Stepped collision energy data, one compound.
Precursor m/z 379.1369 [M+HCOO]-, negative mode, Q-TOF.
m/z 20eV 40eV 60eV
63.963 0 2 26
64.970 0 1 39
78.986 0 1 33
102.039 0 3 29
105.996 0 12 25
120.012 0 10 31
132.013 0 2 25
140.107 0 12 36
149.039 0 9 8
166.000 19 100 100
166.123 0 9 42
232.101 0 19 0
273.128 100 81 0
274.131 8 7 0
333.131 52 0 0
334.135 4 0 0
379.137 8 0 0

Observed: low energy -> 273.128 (C12H21N2O3S-) base peak; high energy -> 166.000 (C4H8NO2S2-) base peak.
Question: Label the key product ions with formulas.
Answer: 333.131 C14H25N2O3S2-; 273.128 C12H21N2O3S-; 232.101 C10H18NO3S-; 166.123 C10H16NO-; 166.000 C4H8NO2S2-; 140.107 C8H14NO-; 132.013 C4H6NO2S-; 120.012 C3H6NO2S-
Question: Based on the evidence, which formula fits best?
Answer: C14H26N2O3S2
Question: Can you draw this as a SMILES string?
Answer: CC1(C)CC(CC(=O)NCCS(=O)(=O)N2CCSCC2)C1
